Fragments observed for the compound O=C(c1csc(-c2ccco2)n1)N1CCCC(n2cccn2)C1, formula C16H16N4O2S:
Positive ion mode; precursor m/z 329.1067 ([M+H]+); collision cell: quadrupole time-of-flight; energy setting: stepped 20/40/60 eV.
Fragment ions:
Strong:
329.1074, 261.0698, 177.9963, 106.0289
Medium:
207.0229, 179.9932, 150.0011, 84.0810
Weak:
263.0675, 122.0059
CCS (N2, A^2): 172.3
